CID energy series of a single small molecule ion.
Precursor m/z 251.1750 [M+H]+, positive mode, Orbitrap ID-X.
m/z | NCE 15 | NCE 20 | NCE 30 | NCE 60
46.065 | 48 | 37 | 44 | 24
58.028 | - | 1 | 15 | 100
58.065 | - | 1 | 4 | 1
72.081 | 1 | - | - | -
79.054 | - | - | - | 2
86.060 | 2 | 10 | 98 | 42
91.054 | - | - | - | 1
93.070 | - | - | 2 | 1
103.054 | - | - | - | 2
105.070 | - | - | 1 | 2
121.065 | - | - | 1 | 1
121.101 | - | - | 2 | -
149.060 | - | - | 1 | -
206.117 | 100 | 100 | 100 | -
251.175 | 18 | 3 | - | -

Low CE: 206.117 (C12H16NO2+) most intense. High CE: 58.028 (C2H4NO+) most intense.
1. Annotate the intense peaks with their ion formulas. 206.117 C12H16NO2+, 86.060 C4H8NO+, 58.028 C2H4NO+, 46.065 C2H8N+
2. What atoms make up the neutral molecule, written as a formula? C14H22N2O2
3. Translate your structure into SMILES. c1cc(OC(=O)N(C)CC)cc(C(C)N(C)C)c1
4. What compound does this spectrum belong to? rivastigmine
